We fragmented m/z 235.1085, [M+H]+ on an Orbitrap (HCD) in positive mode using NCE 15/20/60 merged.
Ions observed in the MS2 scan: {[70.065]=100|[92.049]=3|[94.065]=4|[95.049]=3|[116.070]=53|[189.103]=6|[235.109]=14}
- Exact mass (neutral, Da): 234.1004
- Write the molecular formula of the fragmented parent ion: C12H15N2O3+
- MS2 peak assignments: 189.103 C11H13N2O+, 116.070 C5H10NO2+, 94.065 C6H8N+, 92.049 C6H6N+, 70.065 C4H8N+
- Annotate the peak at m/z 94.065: C6H8N+
- Which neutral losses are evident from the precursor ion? CH2O2 (formic acid (or H2O + CO)) to 189.103
- Key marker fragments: 70.065 = pyrrolinium (proline/pyrrolidine immonium)
- Neutral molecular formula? C12H14N2O3
- IHD? 7
- Which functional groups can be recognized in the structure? carboxylic acid; urea; benzene ring; pyrrolidine
- Output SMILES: C1CC(C(=O)O)N(C(=O)Nc2ccccc2)C1
